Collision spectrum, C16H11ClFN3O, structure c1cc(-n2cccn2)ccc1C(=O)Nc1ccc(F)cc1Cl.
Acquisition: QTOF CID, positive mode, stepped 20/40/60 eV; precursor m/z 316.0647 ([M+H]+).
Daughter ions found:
77.0387; 0.054 | 89.0390; 0.060 | 91.0548; 0.079 | 104.0503; 0.028 | 109.0331; 0.030 | 116.0505; 0.183 | 116.9912; 0.236 | 118.0661; 0.130 | 128.0508; 0.021 | 142.0534; 0.063 |
143.0610; 0.169 | 144.0022; 0.533 | 144.0685; 0.093 | 145.0768; 0.345 | 171.0563; 0.328 | 171.9967; 0.043 | 316.0656; 1.000
Ion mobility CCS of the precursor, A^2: 178.7
